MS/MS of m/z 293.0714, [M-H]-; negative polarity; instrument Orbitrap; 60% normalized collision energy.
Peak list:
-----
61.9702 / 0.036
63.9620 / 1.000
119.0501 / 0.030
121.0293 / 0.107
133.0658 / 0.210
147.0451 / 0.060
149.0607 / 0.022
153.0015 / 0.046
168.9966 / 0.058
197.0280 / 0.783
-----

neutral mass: 294.0787
precursor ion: C12H13N4O3S-
fragments: 197.0280 C9H9O3S-; 168.9966 C7H5O3S-; 153.0015 C7H5O2S-; 133.0658 C9H9O-; 63.9620 O2S-
formula: C12H14N4O3S
rdbe: 8
groups: aniline nitrogen; sulfonamide; benzene ring
smiles: Cn1nncc1NS(=O)(=O)c1ccc2c(c1)CCCO2
